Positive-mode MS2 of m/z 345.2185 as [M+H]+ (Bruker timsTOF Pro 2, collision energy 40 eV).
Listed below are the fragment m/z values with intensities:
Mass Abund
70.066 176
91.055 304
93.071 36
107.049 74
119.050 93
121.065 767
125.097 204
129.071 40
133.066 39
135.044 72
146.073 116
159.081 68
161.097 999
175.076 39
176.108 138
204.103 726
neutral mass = 344.2100
formula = C20H28N2O3
diagnostic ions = 91.055 = benzyl/tropylium, 70.066 = pyrrolinium (proline/pyrrolidine immonium)
groups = methoxy; urea; benzene ring; pyrrolidine
name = 2-(2-methoxyphenyl)-N-{[2-(prop-1-en-2-yl)oxolan-3-yl]methyl}pyrrolidine-1-carboxamide
smiles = C=C(C)C1OCCC1CNC(=O)N1CCCC1c1ccccc1OC
